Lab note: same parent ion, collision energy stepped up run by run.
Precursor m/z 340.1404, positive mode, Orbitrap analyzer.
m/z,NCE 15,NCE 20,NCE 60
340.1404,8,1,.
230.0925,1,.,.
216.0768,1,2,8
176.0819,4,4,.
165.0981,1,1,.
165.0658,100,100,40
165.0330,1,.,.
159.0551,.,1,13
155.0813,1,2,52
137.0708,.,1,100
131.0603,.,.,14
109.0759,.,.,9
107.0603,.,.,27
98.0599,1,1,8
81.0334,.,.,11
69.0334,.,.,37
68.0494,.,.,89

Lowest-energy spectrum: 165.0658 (C8H9N2O2+) on top. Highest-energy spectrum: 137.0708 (C7H9N2O+) on top.
PRECURSOR_TYPE:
[M+H]+
Assign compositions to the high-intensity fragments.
165.0658 C8H9N2O2+, 159.0551 C9H7N2O+, 137.0708 C7H9N2O+, 131.0603 C8H7N2+, 107.0603 C6H7N2+, 69.0334 C4H5O+
Neutral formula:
C17H17N5O3
Proposed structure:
Cc1ncn(CC(=O)NCc2nccnc2-c2ccco2)c(=O)c1C
